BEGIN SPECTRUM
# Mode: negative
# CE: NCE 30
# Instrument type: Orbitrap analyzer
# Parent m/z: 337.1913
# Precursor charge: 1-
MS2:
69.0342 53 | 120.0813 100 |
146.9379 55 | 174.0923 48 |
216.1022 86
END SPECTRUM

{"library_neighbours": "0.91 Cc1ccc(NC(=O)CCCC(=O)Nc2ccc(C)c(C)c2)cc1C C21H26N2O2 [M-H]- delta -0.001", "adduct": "[M-H]-", "formula": "C21H26N2O2", "smiles": "N(C(=O)CCCC(=O)Nc1cccc(C)c1C)c1cccc(C)c1C", "name": "N,N'-bis(2,3-dimethylphenyl)pentanediamide"}
